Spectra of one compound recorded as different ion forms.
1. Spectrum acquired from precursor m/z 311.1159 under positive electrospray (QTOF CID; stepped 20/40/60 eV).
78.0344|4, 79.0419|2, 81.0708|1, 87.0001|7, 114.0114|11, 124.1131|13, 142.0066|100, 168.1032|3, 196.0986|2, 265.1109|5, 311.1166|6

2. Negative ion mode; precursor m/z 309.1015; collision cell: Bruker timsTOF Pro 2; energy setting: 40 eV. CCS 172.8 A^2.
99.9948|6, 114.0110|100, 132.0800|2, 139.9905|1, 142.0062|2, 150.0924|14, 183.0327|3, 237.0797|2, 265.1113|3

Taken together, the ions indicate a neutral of 310.1086 from 311.1159 as [M+H]+; 310.1088 from 309.1015 as [M-H]-.
FORMULA: C15H19ClN2O3
FRAGMENTS: from the [M+H]+ precursor, 265.1109 C14H18ClN2O+, 142.0066 C6H5ClNO+, 124.1131 C8H14N+, 114.0114 C5H5ClN+, 78.0344 C5H4N+
SMILES: Cn1cc(Cl)cc1C(=O)N1C(C(=O)O)CC2CCCCC21
